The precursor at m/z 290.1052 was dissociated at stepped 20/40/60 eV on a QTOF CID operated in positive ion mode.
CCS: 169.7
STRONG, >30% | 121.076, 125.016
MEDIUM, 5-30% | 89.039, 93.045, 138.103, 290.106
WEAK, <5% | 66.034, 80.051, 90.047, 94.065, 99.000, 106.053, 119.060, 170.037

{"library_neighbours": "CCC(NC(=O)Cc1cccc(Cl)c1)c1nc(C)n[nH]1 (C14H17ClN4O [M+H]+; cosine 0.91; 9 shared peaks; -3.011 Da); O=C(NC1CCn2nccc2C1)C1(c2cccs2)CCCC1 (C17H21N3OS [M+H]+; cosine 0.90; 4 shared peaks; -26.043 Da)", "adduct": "[M+H]+", "formula": "C15H16ClN3O", "rdbe": "9", "smiles": "c1(C(C)NC(=O)Cc2ccc(Cl)cc2)nccnc1C", "name": "2-(4-chlorophenyl)-N-[(1R)-1-(3-methylpyrazin-2-yl)ethyl]acetamide"}
